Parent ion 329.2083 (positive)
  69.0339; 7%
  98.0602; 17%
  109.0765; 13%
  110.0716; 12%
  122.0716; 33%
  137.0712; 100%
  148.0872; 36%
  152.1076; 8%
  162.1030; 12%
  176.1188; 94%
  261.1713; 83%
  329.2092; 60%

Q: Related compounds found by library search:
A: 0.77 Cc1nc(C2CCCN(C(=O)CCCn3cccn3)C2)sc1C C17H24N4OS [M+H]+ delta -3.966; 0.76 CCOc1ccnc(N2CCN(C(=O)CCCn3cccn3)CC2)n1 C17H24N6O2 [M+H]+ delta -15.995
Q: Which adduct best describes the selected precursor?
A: [M+H]+
Q: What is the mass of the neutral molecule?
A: 328.2012
Q: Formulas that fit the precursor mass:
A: C17H24N6O (-0.4 ppm), C16H28N2O5 (+3.7 ppm), C16H29ClN4O (-6.0 ppm), C11H29ClN6O3 (+6.3 ppm); 26 CHNOPSFCl formulas within 10 ppm
Q: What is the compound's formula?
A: C17H24N6O
Q: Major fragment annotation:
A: 261.1713 C14H21N4O+; 176.1188 C10H14N3+; 137.0712 C7H9N2O+
Q: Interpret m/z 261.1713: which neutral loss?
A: C3H4N2
Q: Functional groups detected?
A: amide; piperidine; pyrazole
Q: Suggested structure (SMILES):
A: Cc1ccc(NC2CCN(C(=O)CCCn3cccn3)CC2)nn1
Q: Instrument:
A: Bruker timsTOF Pro 2
Q: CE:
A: stepped 20/40/60 eV
Q: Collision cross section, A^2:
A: 174.0
